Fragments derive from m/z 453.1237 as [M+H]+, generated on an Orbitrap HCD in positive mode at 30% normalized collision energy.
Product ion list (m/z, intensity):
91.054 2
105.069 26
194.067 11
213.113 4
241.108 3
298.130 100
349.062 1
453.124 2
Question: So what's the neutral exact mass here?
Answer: 452.1164
Question: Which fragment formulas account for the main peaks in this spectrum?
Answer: 105.069 C8H9+
Question: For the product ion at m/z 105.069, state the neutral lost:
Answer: C14H10ClFN6O2
Question: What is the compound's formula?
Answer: C22H18ClFN6O2
Question: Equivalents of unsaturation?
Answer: 16
Question: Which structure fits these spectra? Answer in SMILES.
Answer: c1cccc(CCn2c3c(=O)n(C)c(=O)n(C)c3n3c(-c4c(F)cccc4Cl)nnc23)c1
